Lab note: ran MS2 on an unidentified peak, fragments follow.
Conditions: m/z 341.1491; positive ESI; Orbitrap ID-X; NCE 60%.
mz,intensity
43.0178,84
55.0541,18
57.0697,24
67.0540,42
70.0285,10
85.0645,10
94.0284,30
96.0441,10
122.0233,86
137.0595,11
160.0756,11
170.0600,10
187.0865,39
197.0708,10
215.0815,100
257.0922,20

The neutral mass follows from [M+H]+ as 341.1491 - 1.0073 = 340.1418 Da.
Considering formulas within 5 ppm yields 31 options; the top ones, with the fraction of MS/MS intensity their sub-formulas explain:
C9H18F2N8O4 -0.2 ppm, 83%
C19H20N2O4 -1.4 ppm, 100%
C13H21N6O3P +1.6 ppm, 98%
C12H17FN8O3 +3.1 ppm, 98%
C12H20N8O2S -3.4 ppm, 98%
Fragments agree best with C19H20N2O4, which has 11 rings plus double bonds and a -1.4 ppm error.
Product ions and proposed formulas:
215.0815 C12H11N2O2+, loss of C7H10O2
187.0865 C11H11N2O+, loss of C8H10O3
122.0233 C6H4NO2+, loss of C13H17NO2
94.0284 C5H4NO+, loss of C14H17NO3
67.0540 C5H7+, loss of C14H14N2O4
57.0697 C4H9+, loss of C15H12N2O4; butyl cation
43.0178 C2H3O+, loss of C17H18N2O3
Bond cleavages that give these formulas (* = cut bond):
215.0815 *Oc1cc(C(=O)Nc2ccc(*)cc2)ccn1
122.0233 *Oc1cc(C(*)=O)ccn1
94.0284 *Oc1cc(*)ccn1
Assigned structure CC(=O)c1ccc(NC(=O)c2ccnc(OC3CCOCC3)c2)cc1; molecular formula C19H20N2O4.
